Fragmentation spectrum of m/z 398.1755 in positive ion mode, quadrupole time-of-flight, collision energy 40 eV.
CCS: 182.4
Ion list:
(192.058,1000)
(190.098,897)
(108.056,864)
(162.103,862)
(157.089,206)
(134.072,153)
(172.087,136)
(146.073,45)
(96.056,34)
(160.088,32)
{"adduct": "[M+H]+", "formula": "C21H24ClN5O", "smiles": "Cn1cc(CCNC(=O)C2CCN(c3cnccn3)CC2)c2ccc(Cl)cc21"}
